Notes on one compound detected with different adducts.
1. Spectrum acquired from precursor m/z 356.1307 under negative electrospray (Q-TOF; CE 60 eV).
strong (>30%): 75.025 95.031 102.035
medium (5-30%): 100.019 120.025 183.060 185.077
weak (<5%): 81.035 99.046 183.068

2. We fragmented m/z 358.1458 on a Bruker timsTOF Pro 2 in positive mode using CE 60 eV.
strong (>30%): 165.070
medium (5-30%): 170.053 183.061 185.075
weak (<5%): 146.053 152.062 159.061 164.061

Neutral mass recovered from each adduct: 357.1380 from 356.1307 as [M-H]-; 357.1385 from 358.1458 as [M+H]+.
FORMULA	C20H20FNO4
FRAGMENTS	from the [M-H]- precursor, 185.077 C13H10F-; 120.025 C7H3FN-; 102.035 C7H4N-; 100.019 C7H2N-; 95.031 C6H4F-
SMILES	CC1CC(C(=O)NC(c2ccccc2)c2cccc(F)c2)OC1C(=O)O
